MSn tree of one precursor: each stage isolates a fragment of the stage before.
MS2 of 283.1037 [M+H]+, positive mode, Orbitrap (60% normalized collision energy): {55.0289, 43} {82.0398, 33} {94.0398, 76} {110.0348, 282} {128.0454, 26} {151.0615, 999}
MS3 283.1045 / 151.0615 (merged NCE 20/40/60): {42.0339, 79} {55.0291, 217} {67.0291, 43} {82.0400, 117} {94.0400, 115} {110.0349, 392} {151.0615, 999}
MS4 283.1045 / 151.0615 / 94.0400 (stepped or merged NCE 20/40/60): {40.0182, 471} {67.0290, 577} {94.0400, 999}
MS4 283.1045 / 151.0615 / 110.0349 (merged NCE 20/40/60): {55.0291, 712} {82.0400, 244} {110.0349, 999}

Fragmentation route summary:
C11H15N4O5+, minus C5H8O4 gives C6H7N4O+, minus C2H3NO gives C4H4N3+
C11H15N4O5+, minus C5H8O4 gives C6H7N4O+, minus C2H3N gives C4H4N3O+
Best-fit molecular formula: C11H14N4O5. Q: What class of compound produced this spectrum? Purine nucleosides. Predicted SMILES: Cn1cnc2c(ncn2C2OC(CO)C(O)C2O)c1=O. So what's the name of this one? 1-Methylinosine.
